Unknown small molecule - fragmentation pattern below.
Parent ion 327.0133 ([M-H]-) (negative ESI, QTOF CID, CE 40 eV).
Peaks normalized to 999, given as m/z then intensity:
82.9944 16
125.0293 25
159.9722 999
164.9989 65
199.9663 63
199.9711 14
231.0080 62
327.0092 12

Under [M-H]-, neutral M equals 327.0133 + 1.0073 = 328.0206 Da.
formula_candidates=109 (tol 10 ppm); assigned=C14H14Cl2N2OS; error=+0.6 ppm; rdbe=8
Proposed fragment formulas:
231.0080 C9H9Cl2N2O-, loss of C5H4S
199.9663 C8H4Cl2NO-, loss of C6H9NS
159.9722 C6H4Cl2N-, loss of C8H9NOS
For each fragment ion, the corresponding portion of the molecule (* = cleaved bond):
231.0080 *N(C)CC(=O)Nc1cc(Cl)cc(Cl)c1
199.9663 *CC(=O)Nc1cc(Cl)cc(Cl)c1
159.9722 *Nc1cc(Cl)cc(Cl)c1
Best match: CN(CC(=O)Nc1cc(Cl)cc(Cl)c1)Cc1cccs1 [C14H14Cl2N2OS]
